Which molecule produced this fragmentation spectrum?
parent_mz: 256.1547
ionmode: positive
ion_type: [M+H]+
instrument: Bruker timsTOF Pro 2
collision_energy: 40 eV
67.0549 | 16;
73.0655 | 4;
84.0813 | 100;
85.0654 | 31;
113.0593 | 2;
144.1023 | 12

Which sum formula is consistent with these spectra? C13H21NO4. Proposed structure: COC(=O)C(C)N(C(=O)C1CCOCC1)C1CC1. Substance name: methyl 2-[N-cyclopropyl-1-(oxan-4-yl)formamido]propanoate.
